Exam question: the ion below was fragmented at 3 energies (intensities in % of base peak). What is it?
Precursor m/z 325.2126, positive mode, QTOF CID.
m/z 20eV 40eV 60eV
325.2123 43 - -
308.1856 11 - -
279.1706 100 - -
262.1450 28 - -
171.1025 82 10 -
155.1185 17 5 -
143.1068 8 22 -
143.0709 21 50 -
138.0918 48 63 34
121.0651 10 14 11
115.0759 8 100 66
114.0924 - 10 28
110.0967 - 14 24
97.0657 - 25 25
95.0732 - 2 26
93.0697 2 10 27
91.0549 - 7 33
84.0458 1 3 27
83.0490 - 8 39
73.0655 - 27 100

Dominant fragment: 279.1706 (C15H23N2O3+) at low energy, 73.0655 (C4H9O+) at high energy.
What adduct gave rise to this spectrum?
[M+H]+
Fragment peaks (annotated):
308.1856 C17H26NO4+, 279.1706 C15H23N2O3+, 262.1450 C15H20NO3+, 171.1025 C9H15O3+, 155.1185 C8H15N2O+, 143.1068 C8H15O2+, 143.0709 C7H11O3+, 138.0918 C8H12NO+
What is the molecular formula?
C17H28N2O4
Canonical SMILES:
CCOC(=O)CC(C)(C)CC(=O)NC1CCC(=O)NC1C1CC1
